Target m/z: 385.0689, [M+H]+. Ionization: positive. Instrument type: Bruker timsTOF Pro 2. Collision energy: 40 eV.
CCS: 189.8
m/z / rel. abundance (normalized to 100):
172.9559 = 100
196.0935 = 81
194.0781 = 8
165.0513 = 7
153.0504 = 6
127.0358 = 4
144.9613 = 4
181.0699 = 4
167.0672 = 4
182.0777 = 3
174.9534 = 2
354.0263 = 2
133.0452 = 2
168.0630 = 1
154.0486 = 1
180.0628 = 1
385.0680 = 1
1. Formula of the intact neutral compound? C18H16Cl2F2N2O
2. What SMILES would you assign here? CN1CCC(NC(=O)c2ccc(Cl)cc2Cl)C1c1ccc(F)c(F)c1
